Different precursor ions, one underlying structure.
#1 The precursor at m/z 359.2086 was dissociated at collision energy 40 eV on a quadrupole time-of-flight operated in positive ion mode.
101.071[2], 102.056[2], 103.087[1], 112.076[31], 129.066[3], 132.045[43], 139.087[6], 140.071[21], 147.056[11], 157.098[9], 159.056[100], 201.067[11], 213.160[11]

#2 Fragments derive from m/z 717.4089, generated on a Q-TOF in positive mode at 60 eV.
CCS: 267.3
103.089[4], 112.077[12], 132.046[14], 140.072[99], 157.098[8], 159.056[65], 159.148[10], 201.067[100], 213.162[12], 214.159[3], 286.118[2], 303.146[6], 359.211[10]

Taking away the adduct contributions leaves 358.2013 from 359.2086 as [M+H]+, 358.2008 from 717.4089 as [2M+H]+.
Question: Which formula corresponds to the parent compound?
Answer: C19H26N4O3
Question: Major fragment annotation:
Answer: from the [2M+H]+ precursor, 201.067 C11H9N2O2+; 159.148 C8H19N2O+; 159.056 C9H7N2O+; 140.072 C7H10NO2+; 112.077 C6H10NO+
Question: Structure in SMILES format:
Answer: CCN(CC(=O)NC(C)(C)C)C(=O)CCn1ncc(=O)c2ccccc21
